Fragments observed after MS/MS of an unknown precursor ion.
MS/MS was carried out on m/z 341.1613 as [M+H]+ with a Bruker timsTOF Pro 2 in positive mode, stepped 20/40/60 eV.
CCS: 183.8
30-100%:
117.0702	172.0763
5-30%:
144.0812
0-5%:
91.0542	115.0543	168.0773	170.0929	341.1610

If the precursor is [M+H]+, then M = 341.1613 - 1.0073 = 340.1540 Da.
formula_candidates=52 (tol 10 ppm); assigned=C18H20N4O3; error=+1.4 ppm; rdbe=11
Annotated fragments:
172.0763 C11H10NO+, loss of C7H11N3O2
144.0812 C10H10N+, loss of C8H11N3O3
Structural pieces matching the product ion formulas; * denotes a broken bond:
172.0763 *C(=O)c1cc2c(C)c(C)ccc2[nH]1
144.0812 *c1cc2c(C)c(C)ccc2[nH]1
Solution: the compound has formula C18H20N4O3 and SMILES Cc1nnc(C2CN(C(=O)c3cc4c(C)c(C)ccc4[nH]3)CCO2)o1.
